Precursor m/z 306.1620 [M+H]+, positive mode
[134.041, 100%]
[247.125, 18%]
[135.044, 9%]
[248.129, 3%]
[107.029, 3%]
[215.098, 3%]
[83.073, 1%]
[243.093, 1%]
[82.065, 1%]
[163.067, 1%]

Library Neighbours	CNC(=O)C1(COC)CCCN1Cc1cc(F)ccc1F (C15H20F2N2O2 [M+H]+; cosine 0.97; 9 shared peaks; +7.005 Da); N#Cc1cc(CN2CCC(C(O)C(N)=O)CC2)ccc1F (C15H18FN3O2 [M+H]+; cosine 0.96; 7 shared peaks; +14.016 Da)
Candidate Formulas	C11H23F4N3S (-0.5 ppm), C16H20FN3O2 (+2.5 ppm), C11H20F5N3O (+6.8 ppm); 20 CHNOPSFCl formulas within 10 ppm
Formula	C16H20FN3O2
Fragments	247.125 C14H16FN2O+, 134.041 C8H5FN+, 107.029 C7H4F+
Smiles	CNC(=O)C1(COC)CCCN1Cc1ccc(F)c(C#N)c1
Instrument	Bruker timsTOF Pro 2
Collision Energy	40 eV
Ccs	174.4
